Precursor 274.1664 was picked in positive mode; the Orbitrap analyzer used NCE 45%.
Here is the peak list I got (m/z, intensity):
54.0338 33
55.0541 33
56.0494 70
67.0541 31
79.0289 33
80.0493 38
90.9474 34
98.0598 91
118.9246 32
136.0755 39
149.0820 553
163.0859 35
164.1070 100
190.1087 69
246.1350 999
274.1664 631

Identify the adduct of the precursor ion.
[M+H]+
Neutral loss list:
C2H4 (ethylene) to 246.1350
What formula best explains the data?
C14H19N5O
IHD?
8
Tentative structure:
c1cc2nnc(CC)n2nc1N1CCOC2(CCC2)C1
